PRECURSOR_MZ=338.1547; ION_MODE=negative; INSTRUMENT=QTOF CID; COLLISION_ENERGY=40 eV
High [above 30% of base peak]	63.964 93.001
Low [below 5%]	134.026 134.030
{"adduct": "[M-H]-", "formula": "C16H25N3O3S", "smiles": "CCS(=O)(=O)NCC(=O)N1CCN(c2cc(C)ccc2C)CC1"}
